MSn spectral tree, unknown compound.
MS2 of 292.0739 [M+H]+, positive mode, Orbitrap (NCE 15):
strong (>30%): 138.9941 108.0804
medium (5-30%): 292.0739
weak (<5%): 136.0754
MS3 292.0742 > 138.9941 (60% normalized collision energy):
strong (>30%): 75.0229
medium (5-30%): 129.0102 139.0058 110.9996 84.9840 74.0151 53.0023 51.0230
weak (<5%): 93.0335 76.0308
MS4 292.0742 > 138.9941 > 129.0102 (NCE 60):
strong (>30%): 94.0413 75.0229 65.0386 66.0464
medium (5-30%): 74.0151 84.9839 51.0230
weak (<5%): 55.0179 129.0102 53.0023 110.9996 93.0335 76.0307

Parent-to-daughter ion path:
C15H15ClNO3+ -(C8H11NO2)-> C7H4ClO+
What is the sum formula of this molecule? C15H14ClNO3. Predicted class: Carbonyl compounds. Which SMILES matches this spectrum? Cc1cc(CC(=O)O)n(C)c1C(=O)c1ccc(Cl)cc1. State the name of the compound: zomepirac.
